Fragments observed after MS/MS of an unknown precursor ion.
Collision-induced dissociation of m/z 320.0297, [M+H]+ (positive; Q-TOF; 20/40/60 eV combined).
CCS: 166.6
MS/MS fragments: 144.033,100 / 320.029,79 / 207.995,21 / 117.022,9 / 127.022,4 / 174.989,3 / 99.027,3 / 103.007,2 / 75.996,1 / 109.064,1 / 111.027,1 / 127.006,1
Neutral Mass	319.0216
Precursor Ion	C11H15ClN3O2S2+
Formula	C11H14ClN3O2S2
Smiles	Cc1cc(S(=O)(=O)Nc2c(Cl)c(C)nn2C)sc1C
